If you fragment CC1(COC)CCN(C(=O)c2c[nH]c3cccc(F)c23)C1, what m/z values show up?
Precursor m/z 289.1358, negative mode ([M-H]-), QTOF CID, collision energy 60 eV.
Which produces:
>30%: [113.028; 133.034]
5-30%: [112.020; 159.036; 161.029; 162.036; 243.095]
<5%: [189.046]
CCS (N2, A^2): 169.6
